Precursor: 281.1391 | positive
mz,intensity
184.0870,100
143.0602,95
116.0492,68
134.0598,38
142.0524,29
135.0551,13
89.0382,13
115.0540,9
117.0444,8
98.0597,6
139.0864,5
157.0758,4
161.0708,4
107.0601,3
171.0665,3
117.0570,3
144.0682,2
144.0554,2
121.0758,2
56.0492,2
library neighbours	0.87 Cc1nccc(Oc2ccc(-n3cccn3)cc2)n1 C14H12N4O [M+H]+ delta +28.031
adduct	[M+H]+
candidate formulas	C8H17F5N4O (-1.5 ppm), C16H16N4O (-2.1 ppm), C11H16F4N4 (+2.5 ppm); 11 CHNOPSFCl formulas within 5 ppm
formula	C16H16N4O
precursor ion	C16H17N4O+
name	4-ethyl-2-methyl-6-[4-(1H-pyrazol-1-yl)phenoxy]pyrimidine
smiles	CCc1cc(Oc2ccc(-n3cccn3)cc2)nc(C)n1
instrument	Orbitrap ID-X
collision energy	NCE 60%
